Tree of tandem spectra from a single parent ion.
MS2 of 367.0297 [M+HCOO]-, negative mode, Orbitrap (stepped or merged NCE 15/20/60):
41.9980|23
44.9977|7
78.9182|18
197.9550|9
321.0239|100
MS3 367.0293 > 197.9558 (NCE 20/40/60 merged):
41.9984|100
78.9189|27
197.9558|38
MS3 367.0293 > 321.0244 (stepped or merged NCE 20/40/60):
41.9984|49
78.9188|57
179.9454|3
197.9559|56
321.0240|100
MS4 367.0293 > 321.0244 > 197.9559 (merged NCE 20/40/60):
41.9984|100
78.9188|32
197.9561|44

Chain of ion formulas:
C15H16BrN2O4- -(C8H11NO3)-> C7H5BrNO-
C15H16BrN2O4- -(CH2O2)-> C14H14BrN2O2- -(C7H9NO)-> C7H5BrNO-
Formula: C14H15BrN2O2
Name: 4-bromo-N-(1-cyclopropyl-5-oxopyrrolidin-3-yl)benzamide
Smiles: C1(=O)CC(NC(=O)c2ccc(Br)cc2)CN1C1CC1
